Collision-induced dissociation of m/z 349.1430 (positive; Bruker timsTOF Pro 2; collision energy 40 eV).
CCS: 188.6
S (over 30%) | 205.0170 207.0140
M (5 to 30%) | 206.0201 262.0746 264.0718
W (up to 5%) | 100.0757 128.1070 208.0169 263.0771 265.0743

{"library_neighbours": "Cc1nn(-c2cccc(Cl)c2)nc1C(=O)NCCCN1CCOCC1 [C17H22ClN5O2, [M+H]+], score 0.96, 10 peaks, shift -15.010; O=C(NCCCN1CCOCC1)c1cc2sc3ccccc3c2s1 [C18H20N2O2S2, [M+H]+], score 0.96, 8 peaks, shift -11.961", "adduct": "[M+H]+", "neutral_mass": "348.1353", "formula": "C17H21ClN4O2", "fragments": "262.0746 C13H13ClN3O+; 205.0170 C10H6ClN2O+", "smiles": "O=C(NCCCN1CCOCC1)c1cnn(-c2ccc(Cl)cc2)c1"}
